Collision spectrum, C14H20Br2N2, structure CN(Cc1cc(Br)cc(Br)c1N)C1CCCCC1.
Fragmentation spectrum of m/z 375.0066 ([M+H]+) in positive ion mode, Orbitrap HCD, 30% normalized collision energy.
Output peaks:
strong (>30%): 114.1272 261.8857
